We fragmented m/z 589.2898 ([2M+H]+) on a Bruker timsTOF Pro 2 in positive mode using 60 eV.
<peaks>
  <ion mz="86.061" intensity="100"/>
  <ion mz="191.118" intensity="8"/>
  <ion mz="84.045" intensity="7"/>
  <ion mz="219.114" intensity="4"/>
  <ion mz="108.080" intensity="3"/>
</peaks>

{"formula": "C15H22N2O2S", "precursor_ion": "C30H45N4O4S2+", "smiles": "CC(C)SCc1cccc(NC(=O)C2COCCN2)c1"}
